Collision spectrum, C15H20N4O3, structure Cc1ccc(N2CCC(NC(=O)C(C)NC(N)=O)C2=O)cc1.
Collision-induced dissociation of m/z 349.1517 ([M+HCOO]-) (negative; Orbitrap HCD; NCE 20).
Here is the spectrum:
41.9983 12
44.9980 34
260.1407 100
303.1465 19
